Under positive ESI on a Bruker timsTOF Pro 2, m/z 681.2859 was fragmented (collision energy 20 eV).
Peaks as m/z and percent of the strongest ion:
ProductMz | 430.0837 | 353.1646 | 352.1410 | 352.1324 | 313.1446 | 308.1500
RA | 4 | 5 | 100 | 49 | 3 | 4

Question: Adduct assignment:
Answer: [2M+Na]+
Question: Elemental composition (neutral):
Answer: C16H19N5O3
Question: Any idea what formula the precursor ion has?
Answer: C32H38N10NaO6+
